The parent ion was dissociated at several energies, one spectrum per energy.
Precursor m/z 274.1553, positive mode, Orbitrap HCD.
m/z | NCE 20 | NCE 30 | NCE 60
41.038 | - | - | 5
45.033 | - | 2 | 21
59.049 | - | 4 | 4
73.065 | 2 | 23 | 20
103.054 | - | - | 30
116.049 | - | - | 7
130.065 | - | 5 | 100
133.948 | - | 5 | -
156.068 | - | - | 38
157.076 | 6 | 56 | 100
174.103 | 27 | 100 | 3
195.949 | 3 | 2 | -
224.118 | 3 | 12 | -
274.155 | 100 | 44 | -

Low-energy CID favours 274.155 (C15H20N3O2+), whereas high-energy CID favours 130.065 (C9H8N+).
adduct: [M+H]+
formula: C15H19N3O2
smiles: COCC(C)C(=O)NCc1ccccc1-n1ccnc1
